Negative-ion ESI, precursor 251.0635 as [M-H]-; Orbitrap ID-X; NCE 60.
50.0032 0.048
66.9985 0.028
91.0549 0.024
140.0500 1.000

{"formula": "C12H10F2N2O2", "precursor_ion": "C12H9F2N2O2-", "fragments": "140.0500 C10H6N-", "groups": "carboxylic acid; benzene ring; pyrazole", "smiles": "c1nn(-c2ccccc2C)c(C(F)F)c1C(=O)O"}
